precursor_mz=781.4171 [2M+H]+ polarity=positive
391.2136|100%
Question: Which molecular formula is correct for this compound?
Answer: C23H26N4O2
Question: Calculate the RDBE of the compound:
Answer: 13
Question: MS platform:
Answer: Bruker timsTOF Pro 2
Question: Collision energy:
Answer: 20 eV
Question: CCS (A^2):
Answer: 275.7
